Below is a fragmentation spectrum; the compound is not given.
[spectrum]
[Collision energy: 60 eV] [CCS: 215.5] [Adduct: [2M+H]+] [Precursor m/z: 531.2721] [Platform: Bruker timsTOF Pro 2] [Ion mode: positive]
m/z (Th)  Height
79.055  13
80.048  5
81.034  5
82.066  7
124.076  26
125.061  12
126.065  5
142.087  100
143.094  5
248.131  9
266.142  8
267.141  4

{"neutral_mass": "265.1314", "precursor_ion": "C28H39N2O8+", "fragments": "142.087 C7H12NO2+; 124.076 C7H10NO+; 79.055 C6H7+", "formula": "C14H19NO4", "rdbe": "6", "groups": "carboxylic acid, amide, pyrrolidine", "smiles": "C(=O)(C1CC2CCC1O2)N1C2CCC1C(C(=O)O)C2"}
